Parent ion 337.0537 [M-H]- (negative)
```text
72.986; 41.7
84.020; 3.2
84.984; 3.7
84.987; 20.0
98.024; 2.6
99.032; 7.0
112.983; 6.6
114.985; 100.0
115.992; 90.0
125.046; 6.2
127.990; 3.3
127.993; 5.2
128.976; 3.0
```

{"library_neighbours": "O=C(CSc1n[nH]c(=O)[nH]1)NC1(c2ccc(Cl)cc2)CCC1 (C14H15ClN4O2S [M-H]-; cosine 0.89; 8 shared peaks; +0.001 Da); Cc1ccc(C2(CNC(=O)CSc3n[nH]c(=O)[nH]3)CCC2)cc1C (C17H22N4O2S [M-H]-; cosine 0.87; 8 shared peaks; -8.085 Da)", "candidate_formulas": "C11H10N6O7 (-0.4 ppm), C14H15ClN4O2S (+1.6 ppm), C20H7FN4O (+1.7 ppm), C10H20ClFO7S (+2.2 ppm), C19H11FO5 (+5.7 ppm); 117 CHNOPSFCl formulas within 10 ppm", "formula": "C14H15ClN4O2S", "precursor_ion": "C14H14ClN4O2S-", "fragments": "127.993 C3H2N3OS-, 115.992 C2H2N3OS-, 84.020 C2H2N3O-", "groups": "amide, thioether, benzene ring, aryl chloride", "smiles": "O=C(CSc1n[nH]c(=O)[nH]1)NC1CC(c2cccc(Cl)c2)C1", "instrument": "Bruker timsTOF Pro 2", "collision_energy": "60 eV", "ccs": "178.0"}
